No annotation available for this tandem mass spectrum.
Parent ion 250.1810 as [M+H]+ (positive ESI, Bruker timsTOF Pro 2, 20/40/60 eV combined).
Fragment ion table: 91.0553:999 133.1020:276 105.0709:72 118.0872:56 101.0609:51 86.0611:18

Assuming [M+H]+, subtracting the adduct gives 250.1810 - 1.0073 = 249.1737 Da for the neutral.
Candidates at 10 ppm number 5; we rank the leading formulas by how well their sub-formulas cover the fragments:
C15H23NO2 +3.4 ppm, 100%
C8H20FN7O +9.6 ppm, 24%
C12H24FNO3 -1.2 ppm, 9%
Discriminating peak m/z 101.0609: C15H23NO2 explains as C5H9O2+; C8H20FN7O has no candidate.
On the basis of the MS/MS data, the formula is C15H23NO2 (+3.4 ppm; 5 rings and double bonds).
What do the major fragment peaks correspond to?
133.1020 C10H13+, loss of C5H11NO2
118.0872 C5H12NO2+, loss of C10H12
101.0609 C5H9O2+, loss of C10H15N
91.0553 C7H7+, loss of C8H17NO2; benzyl/tropylium
Cleaved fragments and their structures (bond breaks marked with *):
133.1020 *C(c1ccccc1)C(C)C
118.0872 *NC(=O)CC(C)OC
101.0609 *C(=O)CC(C)OC
91.0553 *C(*)c1ccccc1
Our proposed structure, COC(C)CC(=O)NC(c1ccccc1)C(C)C, matches the formula C15H23NO2.
